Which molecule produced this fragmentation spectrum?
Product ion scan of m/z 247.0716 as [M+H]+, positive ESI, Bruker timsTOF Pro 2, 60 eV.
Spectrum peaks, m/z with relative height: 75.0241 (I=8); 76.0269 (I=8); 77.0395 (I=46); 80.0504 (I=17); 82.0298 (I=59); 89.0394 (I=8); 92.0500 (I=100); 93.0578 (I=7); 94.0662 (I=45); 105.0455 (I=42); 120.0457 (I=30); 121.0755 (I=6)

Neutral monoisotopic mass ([M+H]+): 247.0716 - 1.0073 = 246.0643 Da
26 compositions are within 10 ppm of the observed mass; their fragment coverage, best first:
C12H10N2O4 +1.1 ppm, 100%
C9H11FN2O5 -3.6 ppm, 100%
C7H11ClN6O2 +4.6 ppm, 100%
C10H12F2N2OS +2.0 ppm, 98%
C10H7FN6O -9.0 ppm, 98%
Rather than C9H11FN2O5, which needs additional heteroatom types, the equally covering C12H10N2O4 is selected (+1.1 ppm, RDBE 9).
Major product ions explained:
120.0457 C7H6NO+, loss of C5H5NO3
94.0662 C6H8N+, loss of C6H3NO4
92.0500 C6H6N+, loss of C6H5NO4
82.0298 C4H4NO+, loss of C8H7NO3
77.0395 C6H5+, loss of C6H6N2O4; phenyl
Record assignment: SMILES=O=C(Cc1ccon1)Nc1ccc(C(=O)O)cc1; formula=C12H10N2O4
